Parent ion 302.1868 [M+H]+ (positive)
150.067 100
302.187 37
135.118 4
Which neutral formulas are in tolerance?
C10H23N9S (-0.6 ppm), C17H23N3O2 (+1.6 ppm), C15H28NO3P (-3.8 ppm), C15H22F3N3 (+9.8 ppm); 15 CHNOPSFCl formulas within 10 ppm
Suggest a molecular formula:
C17H23N3O2
Identify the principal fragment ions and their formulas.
150.067 C7H8N3O+; 135.118 C10H15+
Propose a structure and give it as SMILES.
C1CCC(CCCC(=O)N2CC(=O)Nc3cnccc32)CC1
Which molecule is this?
1-(4-cyclohexylbutanoyl)-1H,2H,3H,4H-pyrido[3,4-b]pyrazin-3-one
Which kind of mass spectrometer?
Bruker timsTOF Pro 2
Which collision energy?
20 eV
Collision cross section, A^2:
184.9
